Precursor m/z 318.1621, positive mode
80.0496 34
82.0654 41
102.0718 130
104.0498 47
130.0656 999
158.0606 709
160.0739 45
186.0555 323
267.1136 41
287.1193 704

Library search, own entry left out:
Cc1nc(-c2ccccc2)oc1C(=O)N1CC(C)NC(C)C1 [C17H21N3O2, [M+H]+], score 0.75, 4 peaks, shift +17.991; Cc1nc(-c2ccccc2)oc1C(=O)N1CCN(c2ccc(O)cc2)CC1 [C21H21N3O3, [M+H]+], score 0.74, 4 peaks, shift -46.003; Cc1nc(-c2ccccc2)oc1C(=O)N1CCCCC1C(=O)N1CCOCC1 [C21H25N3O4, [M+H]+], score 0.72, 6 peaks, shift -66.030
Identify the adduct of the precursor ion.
[M+H]+
Which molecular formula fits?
C17H20FN3O2
What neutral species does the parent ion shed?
CH5N (methylamine) to 287.1193
Enter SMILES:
CNCC1CC(F)CN1C(=O)c1oc(-c2ccccc2)nc1C
Instrument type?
Bruker timsTOF Pro 2
Which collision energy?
40 eV
CCS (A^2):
179.8
